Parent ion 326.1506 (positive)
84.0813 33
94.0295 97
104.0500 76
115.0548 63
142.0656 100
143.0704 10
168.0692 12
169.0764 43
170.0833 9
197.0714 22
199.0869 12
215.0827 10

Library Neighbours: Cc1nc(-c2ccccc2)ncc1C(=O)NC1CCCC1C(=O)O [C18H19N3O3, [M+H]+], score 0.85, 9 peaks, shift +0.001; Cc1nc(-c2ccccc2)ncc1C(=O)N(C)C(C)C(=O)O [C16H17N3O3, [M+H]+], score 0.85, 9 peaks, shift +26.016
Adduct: [M+H]+
Formula: C18H19N3O3
Smiles: Cc1nc(-c2ccccc2)ncc1C(=O)N1CCCCC1C(=O)O
Instrument: Bruker timsTOF Pro 2
Collision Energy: 60 eV
Ccs: 179.9
